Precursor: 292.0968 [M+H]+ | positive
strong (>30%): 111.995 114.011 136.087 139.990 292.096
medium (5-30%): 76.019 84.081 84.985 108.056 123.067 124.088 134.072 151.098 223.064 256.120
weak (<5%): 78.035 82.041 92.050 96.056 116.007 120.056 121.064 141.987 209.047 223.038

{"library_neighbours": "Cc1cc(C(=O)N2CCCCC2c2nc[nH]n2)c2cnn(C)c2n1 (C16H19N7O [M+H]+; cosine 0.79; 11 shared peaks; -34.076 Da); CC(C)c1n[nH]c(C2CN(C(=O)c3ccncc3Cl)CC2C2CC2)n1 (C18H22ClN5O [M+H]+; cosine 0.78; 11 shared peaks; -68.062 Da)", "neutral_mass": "291.0887", "formula": "C13H14ClN5O", "precursor_ion": "C13H15ClN5O+", "fragments": "223.064 C11H12ClN2O+, 151.098 C7H11N4+, 139.990 C6H3ClNO+, 136.087 C7H10N3+, 114.011 C5H5ClN+, 111.995 C5H3ClN+, 108.056 C5H6N3+, 84.081 C5H10N+", "diagnostic_ions": "84.081 = tetrahydropyridinium (piperidine type)", "groups": "amide, pyridine, piperidine, aryl chloride", "smiles": "N1(C(=O)c2ccncc2Cl)CCCCC1c1nc[nH]n1", "instrument": "Bruker timsTOF Pro 2", "collision_energy": "20/40/60 eV combined", "ccs": "166.0"}
